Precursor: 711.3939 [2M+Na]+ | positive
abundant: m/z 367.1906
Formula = C19H25FN4O
Fragments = 367.1906 C19H25FN4NaO+
Instrument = Bruker timsTOF Pro 2
Collision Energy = 20/40/60 eV combined
Ccs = 285.3
